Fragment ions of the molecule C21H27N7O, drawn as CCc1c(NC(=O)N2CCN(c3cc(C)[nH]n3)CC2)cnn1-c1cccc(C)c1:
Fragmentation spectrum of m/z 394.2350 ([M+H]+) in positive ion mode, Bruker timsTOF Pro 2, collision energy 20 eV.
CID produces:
|m/e|Intensity (%)|
|:-:|:-:|
|167.1296|100.0|
|193.1090|9.4|
|202.1340|4.9|
|228.1141|18.6|
|394.2365|6.9|
Ion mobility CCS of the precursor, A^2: 203.9
